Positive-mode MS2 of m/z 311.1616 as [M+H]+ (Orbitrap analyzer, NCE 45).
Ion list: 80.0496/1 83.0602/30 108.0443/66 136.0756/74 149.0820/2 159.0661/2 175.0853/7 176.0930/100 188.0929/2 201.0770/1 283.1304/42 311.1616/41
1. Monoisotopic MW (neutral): 310.1542
2. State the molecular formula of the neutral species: C16H18N6O
3. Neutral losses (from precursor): C2H4 (ethylene) to 283.1304
4. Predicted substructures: pyridine; imidazole; pyrimidine
5. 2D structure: CCOc1ccc(CNc2cc(-n3ccnc3C)ncn2)cn1
